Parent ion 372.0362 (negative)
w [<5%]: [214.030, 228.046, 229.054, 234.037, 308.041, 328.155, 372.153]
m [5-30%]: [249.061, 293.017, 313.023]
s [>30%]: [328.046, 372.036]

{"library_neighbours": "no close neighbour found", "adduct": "[M-H]-", "candidate_formulas": "C12H8N9O4P (-0.6 ppm), C15H13F2NO6S (+0.8 ppm), C9H17ClF4N3O2PS (+8.3 ppm); 159 CHNOPSFCl formulas within 10 ppm", "formula": "C15H13F2NO6S", "neutral_losses": "CO2 (carbon dioxide) to 328.046", "groups": "carboxylic acid, methoxy, aniline nitrogen, sulfonamide, benzene ring, aryl fluoride", "smiles": "COc1cc(F)c(S(=O)(=O)Nc2ccc(F)cc2C(=O)O)cc1OC", "name": "5-fluoro-2-(2-fluoro-4,5-dimethoxybenzenesulfonamido)benzoic acid", "instrument": "Bruker timsTOF Pro 2", "collision_energy": "20 eV", "ccs": "173.8"}
